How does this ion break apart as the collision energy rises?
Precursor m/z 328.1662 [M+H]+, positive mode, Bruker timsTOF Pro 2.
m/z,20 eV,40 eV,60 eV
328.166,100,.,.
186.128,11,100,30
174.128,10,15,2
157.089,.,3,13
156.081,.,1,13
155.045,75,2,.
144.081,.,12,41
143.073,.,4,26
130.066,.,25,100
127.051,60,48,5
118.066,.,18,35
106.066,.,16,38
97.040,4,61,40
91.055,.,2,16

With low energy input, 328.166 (C18H22N3O3+) is the prominent product ion; with high energy input, 130.066 (C9H8N+) is.
{"fragments": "186.128 C13H16N+, 174.128 C12H16N+, 157.089 C11H11N+, 156.081 C11H10N+, 155.045 C6H7N2O3+, 144.081 C10H10N+, 143.073 C10H9N+, 130.066 C9H8N+", "formula": "C18H21N3O3", "smiles": "Cc1noc(COCC(=O)N2CC3(CCCC3)c3ccccc32)n1"}
